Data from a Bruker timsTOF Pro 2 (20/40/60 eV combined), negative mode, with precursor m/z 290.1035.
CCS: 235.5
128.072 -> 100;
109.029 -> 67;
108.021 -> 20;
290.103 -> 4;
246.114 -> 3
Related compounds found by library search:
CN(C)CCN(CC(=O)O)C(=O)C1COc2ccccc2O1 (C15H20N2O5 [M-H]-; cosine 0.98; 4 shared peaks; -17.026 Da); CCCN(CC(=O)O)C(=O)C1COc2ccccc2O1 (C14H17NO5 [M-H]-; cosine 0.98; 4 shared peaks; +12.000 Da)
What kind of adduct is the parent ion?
[M-H]-
Determine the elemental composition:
C15H17NO5
Inferred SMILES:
O=C(O)C1CCCCN1C(=O)C1COc2ccccc2O1
